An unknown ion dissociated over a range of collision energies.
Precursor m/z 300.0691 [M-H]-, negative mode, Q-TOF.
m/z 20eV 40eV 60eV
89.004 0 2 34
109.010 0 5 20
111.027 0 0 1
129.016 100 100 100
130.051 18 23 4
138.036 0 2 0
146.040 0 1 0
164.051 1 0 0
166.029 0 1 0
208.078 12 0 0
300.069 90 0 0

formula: C13H13F2NO5
name: 4-[2-(2,4-difluorophenoxy)acetyl]morpholine-2-carboxylic acid
smiles: O=C(O)C1CN(C(=O)COc2ccc(F)cc2F)CCO1
